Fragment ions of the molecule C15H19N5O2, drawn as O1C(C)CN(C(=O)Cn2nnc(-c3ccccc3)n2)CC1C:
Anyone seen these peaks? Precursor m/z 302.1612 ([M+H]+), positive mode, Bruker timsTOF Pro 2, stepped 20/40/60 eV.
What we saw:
low	259.145, 104.050 [C7H6N+], 98.097 [C6H12N+], 94.066 [C6H8N+], 86.097 [C5H12N+], 86.060 [C4H8NO+], 85.088 [C5H11N+], 84.045 [C4H6NO+], 71.073 [C4H9N+]
mid	302.162 [C15H20N5O2+], 274.155, 171.114, 142.087 [C7H12NO2+], 114.092 [C6H12NO+], 110.097 [C7H12N+], 96.081 [C6H10N+], 84.081 [C5H10N+], 70.065 [C4H8N+]
high	156.103 [C8H14NO2+], 128.108 [C7H14NO+]
CCS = 178.1
